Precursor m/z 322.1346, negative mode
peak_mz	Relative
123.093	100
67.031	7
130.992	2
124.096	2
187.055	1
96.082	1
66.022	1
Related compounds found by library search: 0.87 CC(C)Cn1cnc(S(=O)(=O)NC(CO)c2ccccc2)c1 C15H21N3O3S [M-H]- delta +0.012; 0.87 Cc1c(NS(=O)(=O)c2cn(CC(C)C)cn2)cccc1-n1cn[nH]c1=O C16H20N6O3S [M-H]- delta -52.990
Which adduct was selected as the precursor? [M-H]-
What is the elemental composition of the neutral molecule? C14H21N5O2S
Canonical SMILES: Cc1c(C2CC2)n[nH]c1NS(=O)(=O)c1cnn(C(C)(C)C)c1
Instrument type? Bruker timsTOF Pro 2
Energy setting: 60 eV
CCS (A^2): 179.1
